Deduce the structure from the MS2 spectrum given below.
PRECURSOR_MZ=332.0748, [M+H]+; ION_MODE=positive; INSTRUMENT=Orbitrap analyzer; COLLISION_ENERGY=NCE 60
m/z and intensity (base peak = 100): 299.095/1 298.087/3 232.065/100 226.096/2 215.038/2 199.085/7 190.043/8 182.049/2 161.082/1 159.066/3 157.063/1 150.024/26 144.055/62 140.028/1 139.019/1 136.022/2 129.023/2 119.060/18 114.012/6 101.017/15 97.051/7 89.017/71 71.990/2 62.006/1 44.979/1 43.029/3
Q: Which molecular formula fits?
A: C13H13N7S2
Q: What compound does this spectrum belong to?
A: 6-{[(5-methyl-1,3,4-thiadiazol-2-yl)sulfanyl]methyl}-N-phenyl-1,3,5-triazine-2,4-diamine
Q: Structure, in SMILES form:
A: Cc1nnc(SCc2nc(N)nc(Nc3ccccc3)n2)s1
